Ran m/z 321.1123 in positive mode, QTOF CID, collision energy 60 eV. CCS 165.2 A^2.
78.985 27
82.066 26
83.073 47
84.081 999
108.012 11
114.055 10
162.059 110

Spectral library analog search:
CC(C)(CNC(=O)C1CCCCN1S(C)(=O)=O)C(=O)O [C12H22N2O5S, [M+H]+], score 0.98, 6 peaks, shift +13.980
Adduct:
[M+H]+
What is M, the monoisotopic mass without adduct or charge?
320.1042
Possible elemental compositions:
C12H20N2O6S (+2.5 ppm), C12H21Cl2F3N2 (+5.1 ppm), C18H13FN4O (-7.2 ppm), C18H15F3O2 (+8.2 ppm); 67 CHNOPSFCl formulas within 10 ppm
Formula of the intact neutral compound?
C12H20N2O6S
Major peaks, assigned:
162.059 C6H12NO2S+; 84.081 C5H10N+; 83.073 C5H9N+
Putative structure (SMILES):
CS(=O)(=O)N1CCCCC1C(=O)N1CCOC(C(=O)O)C1
Identify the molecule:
4-(1-methanesulfonylpiperidine-2-carbonyl)morpholine-2-carboxylic acid
